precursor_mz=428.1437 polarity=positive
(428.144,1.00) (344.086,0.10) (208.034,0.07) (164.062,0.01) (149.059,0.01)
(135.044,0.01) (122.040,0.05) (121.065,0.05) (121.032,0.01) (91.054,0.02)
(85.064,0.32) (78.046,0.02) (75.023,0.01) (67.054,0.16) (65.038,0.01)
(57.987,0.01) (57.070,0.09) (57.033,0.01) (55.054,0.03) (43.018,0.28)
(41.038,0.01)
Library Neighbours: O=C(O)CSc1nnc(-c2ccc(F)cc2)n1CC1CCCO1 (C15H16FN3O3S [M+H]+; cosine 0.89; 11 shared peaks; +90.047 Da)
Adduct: [M+H]+
Neutral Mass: 427.1366
Formula: C22H22FN3O3S
Fragments: 85.064 C5H9O+; 67.054 C5H7+; 43.018 C2H3O+
Diagnostic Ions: 57.070 = butyl cation
Smiles: COc1cccc(C(=O)CSc2nnc(-c3ccc(F)cc3)n2CC2CCCO2)c1
Instrument: Orbitrap ID-X, MSn scans merged into one pseudo-MS2
Collision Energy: stepped or merged NCE 20/40/45/60
